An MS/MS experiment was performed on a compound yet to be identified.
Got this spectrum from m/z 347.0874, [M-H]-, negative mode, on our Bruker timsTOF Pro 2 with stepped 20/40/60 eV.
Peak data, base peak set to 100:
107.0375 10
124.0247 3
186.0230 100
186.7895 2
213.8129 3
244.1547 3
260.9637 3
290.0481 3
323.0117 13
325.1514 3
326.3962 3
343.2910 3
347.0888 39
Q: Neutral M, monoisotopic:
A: 348.0944
Q: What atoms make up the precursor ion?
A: C17H16FN2O3S-
Q: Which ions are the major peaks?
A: 186.0230 C7H8NO3S-
Q: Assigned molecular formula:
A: C17H17FN2O3S
Q: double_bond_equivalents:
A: 10
Q: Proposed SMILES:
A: Fc1ccc2[nH]cc(CCNS(=O)(=O)c3ccccc3OC)c2c1
